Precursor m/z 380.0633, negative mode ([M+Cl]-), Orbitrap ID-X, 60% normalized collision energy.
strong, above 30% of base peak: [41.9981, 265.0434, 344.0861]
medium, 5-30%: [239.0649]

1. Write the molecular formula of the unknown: C20H15N3OS
2. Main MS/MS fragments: 344.0861 C20H14N3OS-, 265.0434 C15H9N2OS-, 239.0649 C14H11N2S-, 41.9981 CNO-
3. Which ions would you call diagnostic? 41.9981 = cyanate
4. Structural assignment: c1cc(-c2nc3ccc(C)cc3s2)ccc1NC(=O)c1cccnc1
